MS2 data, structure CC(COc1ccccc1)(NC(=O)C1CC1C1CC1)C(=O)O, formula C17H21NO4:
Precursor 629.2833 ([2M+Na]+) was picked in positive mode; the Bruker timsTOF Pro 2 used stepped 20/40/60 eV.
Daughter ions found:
HIGH (> 30 %) at m/z 326.1369.
MID (5–30 %) at m/z 218.0790.
LOW (≤ 5 %) at m/z 119.0488,232.0925.
CCS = 244.7
